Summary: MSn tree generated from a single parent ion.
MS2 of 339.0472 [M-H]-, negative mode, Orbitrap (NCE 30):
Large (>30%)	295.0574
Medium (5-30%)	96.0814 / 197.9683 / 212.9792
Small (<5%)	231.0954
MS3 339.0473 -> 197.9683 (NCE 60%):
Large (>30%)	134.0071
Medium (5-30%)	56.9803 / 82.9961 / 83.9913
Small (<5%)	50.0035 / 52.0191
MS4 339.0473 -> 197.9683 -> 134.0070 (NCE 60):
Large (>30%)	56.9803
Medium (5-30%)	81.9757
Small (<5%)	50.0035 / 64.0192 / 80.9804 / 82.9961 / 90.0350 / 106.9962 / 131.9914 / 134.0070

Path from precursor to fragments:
C14H15N2O4S2- -(C7H11NO2)-> C7H4NO2S2- -(O2S)-> C7H4NS-
Based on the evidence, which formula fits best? C14H16N2O4S2. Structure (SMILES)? CCC1C(C(=O)O)CCN1S(=O)(=O)c1cnc2ccsc2c1. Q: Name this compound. 2-ethyl-1-{thieno[3,2-b]pyridine-6-sulfonyl}pyrrolidine-3-carboxylic acid.
